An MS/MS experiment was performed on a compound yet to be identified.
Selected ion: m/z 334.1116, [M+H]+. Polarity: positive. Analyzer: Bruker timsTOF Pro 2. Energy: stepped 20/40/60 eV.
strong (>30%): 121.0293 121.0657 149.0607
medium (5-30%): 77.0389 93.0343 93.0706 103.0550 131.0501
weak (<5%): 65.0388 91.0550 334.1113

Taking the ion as [M+H]+, the neutral mass is 334.1116 - 1.0073 = 333.1043 Da.
Mass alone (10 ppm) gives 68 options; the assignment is C17H19NO4S, error +2.5 ppm, RDBE 9.
Main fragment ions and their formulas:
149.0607 C9H9O2+, loss of C8H11NO2S
131.0501 C9H7O+, loss of C8H13NO3S
121.0657 C8H9O+, loss of C9H11NO3S
121.0293 C7H5O2+, loss of C10H15NO2S
103.0550 C8H7+, loss of C9H13NO4S
93.0343 C6H5O+, loss of C11H15NO3S
77.0389 C6H5+, loss of C11H15NO4S; phenyl
Each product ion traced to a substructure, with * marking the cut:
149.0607 *C(=O)c1ccccc1OCC
121.0657 *c1ccccc1OCC
121.0293 *Oc1ccccc1C(*)=O
93.0343 *Oc1ccccc1*
Confirmed: CCOc1ccccc1C(=O)NCCS(=O)(=O)c1ccccc1 (C17H19NO4S).
